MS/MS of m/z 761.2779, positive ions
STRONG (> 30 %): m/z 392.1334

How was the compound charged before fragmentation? [2M+Na]+
What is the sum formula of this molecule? C18H19N5O4
Any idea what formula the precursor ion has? C36H38N10NaO8+
Calc. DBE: 12
Instrument: Bruker timsTOF Pro 2
Which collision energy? 20/40/60 eV combined
Collision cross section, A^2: 255.2
